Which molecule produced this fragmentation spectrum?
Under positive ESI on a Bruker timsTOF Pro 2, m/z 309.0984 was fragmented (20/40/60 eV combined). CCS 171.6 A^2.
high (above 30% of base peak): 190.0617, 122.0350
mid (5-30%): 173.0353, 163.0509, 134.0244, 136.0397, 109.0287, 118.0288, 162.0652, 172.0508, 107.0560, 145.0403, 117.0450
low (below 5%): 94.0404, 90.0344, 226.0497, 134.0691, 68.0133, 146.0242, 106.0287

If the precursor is [M+H]+, then M = 309.0984 - 1.0073 = 308.0911 Da.
Against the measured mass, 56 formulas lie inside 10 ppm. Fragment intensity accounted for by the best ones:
C16H12N4O3 +0.6 ppm, 100%
C13H13FN4O4 -3.1 ppm, 99%
C11H13ClN8O +3.4 ppm, 97%
C10H13N8O2P +3.9 ppm, 100%
C9H9FN10O2 +5.6 ppm, 100%
Tied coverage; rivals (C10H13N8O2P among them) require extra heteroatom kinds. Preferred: C16H12N4O3, +0.6 ppm, RDBE 13.
Observed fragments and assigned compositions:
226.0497 C13H8NO3+, loss of C3H5N3
190.0617 C9H8N3O2+, loss of C7H5NO
173.0353 C9H5N2O2+, loss of C7H8N2O
172.0508 C9H6N3O+, loss of C7H7NO2
162.0652 C8H8N3O+, loss of C8H5NO2
118.0288 C7H4NO+, loss of C9H9N3O2
109.0287 C6H5O2+, loss of C10H8N4O
94.0404 C4H4N3+, loss of C12H9NO3
90.0344 C6H4N+, loss of C10H9N3O3
Putative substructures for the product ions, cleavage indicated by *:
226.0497 *C(=O)c1occc1COc1cccc(C#N)c1
190.0617 *Cc1ccoc1C(=O)Nc1cn[nH]c1
118.0288 *Oc1cccc(C#N)c1
109.0287 *Cc1ccoc1C(*)=O
The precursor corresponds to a C16H12N4O3 species with structure o1ccc(COc2cccc(C#N)c2)c1C(=O)Nc1cn[nH]c1.
